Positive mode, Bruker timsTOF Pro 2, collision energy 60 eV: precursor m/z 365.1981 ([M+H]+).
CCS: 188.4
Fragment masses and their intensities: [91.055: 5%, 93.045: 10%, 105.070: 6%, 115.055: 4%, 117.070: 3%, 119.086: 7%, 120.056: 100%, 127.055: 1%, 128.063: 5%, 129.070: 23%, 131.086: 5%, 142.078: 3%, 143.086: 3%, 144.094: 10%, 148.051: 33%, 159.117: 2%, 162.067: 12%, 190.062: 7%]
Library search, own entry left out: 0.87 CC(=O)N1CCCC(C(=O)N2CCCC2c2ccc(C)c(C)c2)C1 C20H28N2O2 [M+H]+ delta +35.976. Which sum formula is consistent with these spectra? C21H24N4O2. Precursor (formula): C21H25N4O2+. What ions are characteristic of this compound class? 91.055 = benzyl/tropylium. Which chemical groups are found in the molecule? amide, benzene ring, pyrrolidine, pyrazole. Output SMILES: Cc1ccc(C)c(C2CCCN2C(=O)c2nc(-c3cnn(C)c3)oc2C)c1.
